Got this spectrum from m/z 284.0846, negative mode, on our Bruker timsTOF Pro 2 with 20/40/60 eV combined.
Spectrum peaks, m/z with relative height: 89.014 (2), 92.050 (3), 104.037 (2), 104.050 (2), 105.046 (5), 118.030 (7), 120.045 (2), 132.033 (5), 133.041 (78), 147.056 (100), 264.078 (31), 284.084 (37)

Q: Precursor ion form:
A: [M-H]-
Q: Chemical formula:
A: C15H12FN3O2
Q: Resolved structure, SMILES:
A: Cc1ccn(CC(=O)Nc2ccccc2F)c(=O)c1C#N
